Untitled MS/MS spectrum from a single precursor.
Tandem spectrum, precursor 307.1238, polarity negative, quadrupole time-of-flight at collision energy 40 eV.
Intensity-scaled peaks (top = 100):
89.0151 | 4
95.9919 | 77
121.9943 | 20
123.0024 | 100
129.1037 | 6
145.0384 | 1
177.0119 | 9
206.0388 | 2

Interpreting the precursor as [M-H]- gives M = 307.1238 + 1.0073, i.e. 308.1311 Da.
Elemental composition C14H20N4O2S (+1.2 ppm, RDBE 7), picked from 35 formulas within 10 ppm.
Diagnostic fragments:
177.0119 C8H5N2OS-, loss of C6H14N2O
129.1037 C6H13N2O-, loss of C8H6N2OS
123.0024 C5H3N2S-, loss of C9H16N2O2
121.9943 C5H2N2S-, loss of C9H17N2O2
95.9919 C4H2NS-, loss of C10H17N3O2
Substructures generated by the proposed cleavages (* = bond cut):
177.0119 *CCC(=O)Nc1sccc1C#N
129.1037 *N(CC(N)=O)CC(C)C
123.0024 *Nc1sccc1C#N
121.9943 *Nc1sccc1C#N
Conclusion: 3-[(carbamoylmethyl)(2-methylpropyl)amino]-N-(3-cyanothiophen-2-yl)propanamide, C14H20N4O2S, CC(C)CN(CCC(=O)Nc1sccc1C#N)CC(N)=O.
